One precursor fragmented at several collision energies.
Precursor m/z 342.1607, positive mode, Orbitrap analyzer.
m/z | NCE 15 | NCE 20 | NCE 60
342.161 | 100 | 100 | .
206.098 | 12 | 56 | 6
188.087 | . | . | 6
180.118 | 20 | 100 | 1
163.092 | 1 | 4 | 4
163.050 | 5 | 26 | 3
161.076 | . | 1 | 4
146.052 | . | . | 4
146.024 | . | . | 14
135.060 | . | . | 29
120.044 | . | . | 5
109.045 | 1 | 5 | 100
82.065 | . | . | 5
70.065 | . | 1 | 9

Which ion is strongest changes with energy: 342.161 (C19H21FN3O2+) at the low end, 109.045 (C7H6F+) at the high end.
ADDUCT	[M+H]+
FRAGMENTS	206.098 C12H13FNO+, 180.118 C11H15FN+, 163.050 C8H7N2O2+, 146.024 C8H4NO2+, 135.060 C9H8F+, 109.045 C7H6F+
FORMULA	C19H20FN3O2
SMILES	NC(=O)c1ccc(NC(=O)N2CCCC2Cc2ccc(F)cc2)cc1
